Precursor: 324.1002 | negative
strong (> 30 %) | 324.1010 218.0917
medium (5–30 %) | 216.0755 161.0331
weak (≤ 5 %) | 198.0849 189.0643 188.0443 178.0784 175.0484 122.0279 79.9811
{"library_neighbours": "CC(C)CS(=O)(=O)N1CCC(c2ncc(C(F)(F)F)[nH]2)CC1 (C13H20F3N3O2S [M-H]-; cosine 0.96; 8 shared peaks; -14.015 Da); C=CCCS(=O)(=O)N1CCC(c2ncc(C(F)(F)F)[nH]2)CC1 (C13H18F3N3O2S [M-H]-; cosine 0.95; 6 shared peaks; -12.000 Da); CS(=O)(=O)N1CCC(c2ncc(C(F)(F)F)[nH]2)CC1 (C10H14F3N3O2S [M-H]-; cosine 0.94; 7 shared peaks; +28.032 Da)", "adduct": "[M-H]-", "formula": "C12H18F3N3O2S", "fragments": "218.0917 C9H11F3N3-; 216.0755 C9H9F3N3-; 189.0643 C8H8F3N2-; 178.0784 C9H9FN3-; 161.0331 C6H4F3N2-", "smiles": "CCCS(=O)(=O)N1CCC(c2nc(C(F)(F)F)c[nH]2)CC1", "instrument": "Bruker timsTOF Pro 2", "collision_energy": "stepped 20/40/60 eV", "ccs": "167.1"}
